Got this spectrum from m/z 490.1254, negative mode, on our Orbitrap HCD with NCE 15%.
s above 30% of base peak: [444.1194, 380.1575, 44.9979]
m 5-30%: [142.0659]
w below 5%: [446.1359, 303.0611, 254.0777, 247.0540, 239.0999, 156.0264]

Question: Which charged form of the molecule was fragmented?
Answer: [M+HCOO]-
Question: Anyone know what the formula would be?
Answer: C22H21F2N3O3S
Question: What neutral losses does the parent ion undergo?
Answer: CH2O2 (formic acid from the adduct) to 444.1194
Question: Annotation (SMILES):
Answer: CC1=C(c2ccccc2)S(=O)(=O)N=C1N1CCCN(C(=O)c2cc(F)cc(F)c2)CC1
Question: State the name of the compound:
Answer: (3,5-DIFLUOROPHENYL)[4-(4-METHYL-1,1-DIOXIDO-5-PHENYL-3-ISOTHIAZOLYL)-1,4-DIAZEPAN-1-YL]METHANONE
